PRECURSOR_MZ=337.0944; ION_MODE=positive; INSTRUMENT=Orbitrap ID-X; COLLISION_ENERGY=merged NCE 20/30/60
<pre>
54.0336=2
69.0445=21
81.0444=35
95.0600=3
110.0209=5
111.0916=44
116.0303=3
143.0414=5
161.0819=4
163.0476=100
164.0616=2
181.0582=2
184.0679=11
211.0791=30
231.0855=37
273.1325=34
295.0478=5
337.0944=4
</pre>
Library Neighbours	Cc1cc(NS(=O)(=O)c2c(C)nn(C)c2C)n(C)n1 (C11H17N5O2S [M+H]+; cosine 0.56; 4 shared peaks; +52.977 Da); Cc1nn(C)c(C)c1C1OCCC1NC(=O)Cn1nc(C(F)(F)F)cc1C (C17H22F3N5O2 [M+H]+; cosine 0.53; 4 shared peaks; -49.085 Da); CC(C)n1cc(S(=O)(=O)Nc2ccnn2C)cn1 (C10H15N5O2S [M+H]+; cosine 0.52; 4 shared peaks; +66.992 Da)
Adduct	[M+H]+
Candidate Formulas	C12H15F3N4O2S (+1.0 ppm), C15H9FN8O (-3.6 ppm), C10H22Cl2N2O6 (+4.9 ppm); 46 CHNOPSFCl formulas within 5 ppm
Formula	C12H15F3N4O2S
Fragments	163.0476 C6H6F3N2+; 143.0414 C6H5F2N2+; 111.0916 C6H11N2+; 81.0444 C4H5N2+; 69.0445 C3H5N2+
Smiles	CC(C)n1ccnc1S(=O)(=O)Cc1cc(C(F)(F)F)nn1C
